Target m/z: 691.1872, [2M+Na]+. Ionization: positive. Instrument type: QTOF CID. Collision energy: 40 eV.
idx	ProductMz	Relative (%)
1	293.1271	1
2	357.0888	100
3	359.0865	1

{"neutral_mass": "334.0987", "formula": "C16H18N2O4S", "rdbe": "9"}
